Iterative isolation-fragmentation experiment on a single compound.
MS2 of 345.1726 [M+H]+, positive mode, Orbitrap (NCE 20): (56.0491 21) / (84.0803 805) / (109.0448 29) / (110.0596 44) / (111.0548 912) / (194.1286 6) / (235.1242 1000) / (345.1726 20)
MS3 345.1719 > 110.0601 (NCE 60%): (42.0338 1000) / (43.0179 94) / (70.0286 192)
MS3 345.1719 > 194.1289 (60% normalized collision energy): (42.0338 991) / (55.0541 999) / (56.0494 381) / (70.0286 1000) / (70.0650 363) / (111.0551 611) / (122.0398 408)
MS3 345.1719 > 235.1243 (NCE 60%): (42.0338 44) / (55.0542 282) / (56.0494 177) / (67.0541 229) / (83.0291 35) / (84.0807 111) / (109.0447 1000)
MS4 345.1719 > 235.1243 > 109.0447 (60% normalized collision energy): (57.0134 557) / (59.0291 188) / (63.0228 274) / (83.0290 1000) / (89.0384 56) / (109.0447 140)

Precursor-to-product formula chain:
C18H22FN4O2+ -(C12H14FN3O)-> C6H8NO+
C18H22FN4O2+ -(C8H6FNO)-> C10H16N3O+
C18H22FN4O2+ -(C5H6N2O)-> C13H16FN2O+ -(C6H10N2O)-> C7H6F+
formula	C18H21FN4O2
smiles	c1cc(OC2CCN(C(=O)NCc3ccc(F)cc3)CC2)nc(C)n1
